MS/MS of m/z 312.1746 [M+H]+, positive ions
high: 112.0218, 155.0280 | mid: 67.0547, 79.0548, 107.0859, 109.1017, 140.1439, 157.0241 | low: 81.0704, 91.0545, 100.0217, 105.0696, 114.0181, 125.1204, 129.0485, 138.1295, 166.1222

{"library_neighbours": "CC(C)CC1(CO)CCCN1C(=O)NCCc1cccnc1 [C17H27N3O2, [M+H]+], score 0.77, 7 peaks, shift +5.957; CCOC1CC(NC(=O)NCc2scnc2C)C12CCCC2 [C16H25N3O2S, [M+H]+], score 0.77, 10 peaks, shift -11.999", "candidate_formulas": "C15H25N3O2S (+1.8 ppm), C12H24ClF2N5 (-4.8 ppm), C11H25N3O7 (-6.2 ppm), C16H26NO3P (+7.4 ppm); 25 CHNOPSFCl formulas within 10 ppm", "formula": "C15H25N3O2S", "smiles": "N(CCc1nccs1)C(=O)N(C)CC1(O)CCCCCC1", "instrument": "Bruker timsTOF Pro 2", "collision_energy": "40 eV", "ccs": "175.0"}
